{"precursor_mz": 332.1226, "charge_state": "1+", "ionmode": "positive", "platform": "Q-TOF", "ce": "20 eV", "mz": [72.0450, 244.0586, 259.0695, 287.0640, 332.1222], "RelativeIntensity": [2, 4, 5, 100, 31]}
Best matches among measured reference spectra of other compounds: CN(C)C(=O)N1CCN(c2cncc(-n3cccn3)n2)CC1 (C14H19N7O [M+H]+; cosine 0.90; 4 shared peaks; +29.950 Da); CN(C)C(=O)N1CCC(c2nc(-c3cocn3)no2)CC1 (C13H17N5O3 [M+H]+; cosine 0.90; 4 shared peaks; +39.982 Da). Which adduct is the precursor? [M+H]+. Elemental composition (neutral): C14H16F3N3O3. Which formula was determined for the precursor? C14H17F3N3O3+. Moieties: lactam; urea; benzene ring; trifluoromethyl. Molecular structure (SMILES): CN(C)C(=O)NC1CCN(c2cccc(OC(F)(F)F)c2)C1=O.
